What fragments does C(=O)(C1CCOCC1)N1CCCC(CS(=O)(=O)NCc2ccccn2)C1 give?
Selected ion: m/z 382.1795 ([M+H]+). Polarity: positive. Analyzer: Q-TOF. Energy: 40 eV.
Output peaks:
strong (>30%): 109.076 [C6H9N2+] 162.059 [C6H12NO2S+]
medium (5-30%): 67.055 [C5H7+] 85.065 [C5H9O+] 92.050 [C6H6N+] 98.097 [C6H12N+] 107.061 [C6H7N2+]
weak (<5%): 113.060 [C6H9O2+] 121.076 164.074 [C6H14NO2S+] 203.118 210.150 [C12H20NO2+]
Collision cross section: 188.8
